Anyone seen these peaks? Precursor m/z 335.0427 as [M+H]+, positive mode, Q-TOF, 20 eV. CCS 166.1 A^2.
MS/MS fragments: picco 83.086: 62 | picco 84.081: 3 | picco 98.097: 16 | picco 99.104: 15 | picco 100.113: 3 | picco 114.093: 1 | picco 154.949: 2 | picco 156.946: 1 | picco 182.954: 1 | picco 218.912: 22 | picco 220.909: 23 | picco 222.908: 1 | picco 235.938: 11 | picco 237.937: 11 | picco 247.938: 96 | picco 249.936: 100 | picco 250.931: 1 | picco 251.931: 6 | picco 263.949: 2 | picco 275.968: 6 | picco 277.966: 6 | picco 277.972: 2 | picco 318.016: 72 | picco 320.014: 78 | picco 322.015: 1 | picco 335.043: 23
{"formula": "C12H19BrN2O2S", "rdbe": "4", "smiles": "CCC(N)(CC)CNS(=O)(=O)c1ccccc1Br"}
